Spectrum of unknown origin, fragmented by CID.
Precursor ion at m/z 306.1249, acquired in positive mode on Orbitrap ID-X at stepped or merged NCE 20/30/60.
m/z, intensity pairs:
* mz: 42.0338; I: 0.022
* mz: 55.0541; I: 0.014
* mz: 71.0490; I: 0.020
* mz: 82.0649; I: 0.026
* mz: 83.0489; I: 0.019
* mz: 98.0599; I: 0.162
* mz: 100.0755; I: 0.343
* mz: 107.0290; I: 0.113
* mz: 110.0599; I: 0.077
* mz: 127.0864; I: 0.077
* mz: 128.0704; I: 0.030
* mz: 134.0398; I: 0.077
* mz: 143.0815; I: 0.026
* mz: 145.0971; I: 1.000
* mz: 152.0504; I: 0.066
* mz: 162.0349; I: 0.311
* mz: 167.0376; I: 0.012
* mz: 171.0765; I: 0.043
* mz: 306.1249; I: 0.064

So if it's [M+H]+, the molecule itself is 306.1249 - 1.0073 = 305.1176 Da.
Got 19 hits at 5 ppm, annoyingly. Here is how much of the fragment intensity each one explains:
C15H16FN3O3 +0.2 ppm, 100%
C9H17FN7O2P +3.6 ppm, 85%
C12H17F2N3O4 -3.6 ppm, 84%
Anyone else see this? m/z 171.0765 fits C7H11N2O3+ from C15H16FN3O3 but nothing from C9H17FN7O2P.
Of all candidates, C15H16FN3O3 explains the product ions best (+0.2 ppm, RDBE 9).
My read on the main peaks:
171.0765 C7H11N2O3+, loss of C8H6FN
162.0349 C9H5FNO+, loss of C6H12N2O2
145.0971 C6H13N2O2+, loss of C9H4FNO
134.0398 C8H5FN+, loss of C7H12N2O3
127.0864 C6H11N2O+, loss of C9H6FNO2
110.0599 C6H8NO+, loss of C9H9FN2O2
100.0755 C5H10NO+, loss of C10H7FN2O2
98.0599 C5H8NO+, loss of C10H9FN2O2
Annotated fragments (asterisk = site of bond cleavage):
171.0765 *C(=O)N1CCC(O)(C(N)=O)CC1
162.0349 *C(=O)c1cc2c(F)cccc2[nH]1
145.0971 *N1CCC(O)(C(N)=O)CC1
134.0398 *c1cc2c(F)cccc2[nH]1
The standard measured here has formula C15H16FN3O3 and structure C1CC(O)(C(N)=O)CCN1C(=O)c1cc2c(F)cccc2[nH]1.
